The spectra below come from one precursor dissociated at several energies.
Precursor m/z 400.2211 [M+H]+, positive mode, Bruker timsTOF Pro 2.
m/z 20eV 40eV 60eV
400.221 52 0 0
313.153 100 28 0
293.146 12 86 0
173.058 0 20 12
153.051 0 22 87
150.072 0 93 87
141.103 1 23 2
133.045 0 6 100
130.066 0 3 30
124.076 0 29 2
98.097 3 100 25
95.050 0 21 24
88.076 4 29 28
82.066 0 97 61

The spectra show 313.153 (C16H20F3N2O+) as the strongest signal at low energy, with 133.045 (C9H6F+) taking its place at high energy.
Formula	C20H28F3N3O2
Smiles	CC(NC(=O)N1CCC(C)(N2CCOCC2)CC1)c1ccccc1C(F)(F)F
Name	4-methyl-4-(morpholin-4-yl)-N-{1-[2-(trifluoromethyl)phenyl]ethyl}piperidine-1-carboxamide
